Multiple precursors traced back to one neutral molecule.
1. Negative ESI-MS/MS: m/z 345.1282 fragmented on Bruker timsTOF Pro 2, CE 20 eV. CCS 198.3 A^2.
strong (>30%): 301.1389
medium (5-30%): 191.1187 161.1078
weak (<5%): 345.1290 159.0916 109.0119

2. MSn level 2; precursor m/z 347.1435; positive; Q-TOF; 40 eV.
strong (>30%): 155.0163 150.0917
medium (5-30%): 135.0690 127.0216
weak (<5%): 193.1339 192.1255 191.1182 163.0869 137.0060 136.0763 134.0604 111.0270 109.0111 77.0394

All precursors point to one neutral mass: 346.1355 from 345.1282 as [M-H]-; 346.1362 from 347.1435 as [M+H]+.
Top-ranked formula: C18H22N2O3S
Fragment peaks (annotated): from the [M+H]+ precursor, 155.0163 C7H7O2S+, 150.0917 C9H12NO+, 137.0060 C7H5OS+, 135.0690 C8H9NO+, 127.0216 C6H7OS+
Can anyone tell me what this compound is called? 4-{[4-(2-methoxyphenyl)piperazin-1-yl]methyl}-5-methylthiophene-2-carboxylic acid
Give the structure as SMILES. COc1ccccc1N1CCN(Cc2cc(C(=O)O)sc2C)CC1
